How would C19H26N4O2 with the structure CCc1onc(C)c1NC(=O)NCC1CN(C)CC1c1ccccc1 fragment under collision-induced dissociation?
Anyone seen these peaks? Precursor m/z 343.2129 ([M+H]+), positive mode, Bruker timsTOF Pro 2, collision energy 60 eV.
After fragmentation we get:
82.066 13 <C5H8N+> | 83.073 8 <C5H9N+> | 91.055 100 <C7H7+> | 115.055 24 <C9H7+> | 116.062 22 <C9H8+> | 117.071 21 <C9H9+> | 119.073 6 <C8H9N+> | 128.063 24 <C10H8+> | 129.071 22 <C10H9+> | 131.086 64 <C10H11+> | 133.089 6 <C9H11N+> | 141.071 10 <C11H9+> | 143.086 6 <C11H11+> | 144.081 9 <C10H10N+> | 156.081 6 <C11H10N+> | 157.089 9 <C11H11N+> | 158.097 7 <C11H12N+> | 172.113 18 <C12H14N+> | 174.129 11 <C12H16N+> | 217.134 7 <C13H17N2O+>
CCS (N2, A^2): 188.2
